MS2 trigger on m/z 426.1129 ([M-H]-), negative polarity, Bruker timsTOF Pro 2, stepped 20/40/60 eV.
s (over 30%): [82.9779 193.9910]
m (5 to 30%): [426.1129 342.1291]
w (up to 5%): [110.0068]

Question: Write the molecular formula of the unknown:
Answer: C19H23F2N3O2S2
Question: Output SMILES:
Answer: Cc1nc(SC(F)F)sc1CC(=O)NC(CN1CCOCC1)c1ccccc1
